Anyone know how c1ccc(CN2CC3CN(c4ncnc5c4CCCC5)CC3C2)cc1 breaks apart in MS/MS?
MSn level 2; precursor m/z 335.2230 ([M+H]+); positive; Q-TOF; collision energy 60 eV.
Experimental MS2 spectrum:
-----
(91.055, 370)
(107.061, 162)
(134.073, 46)
(135.092, 999)
(150.101, 51)
(162.103, 101)
(174.103, 61)
(202.137, 331)
(243.164, 71)
-----
Collision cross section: 176.9
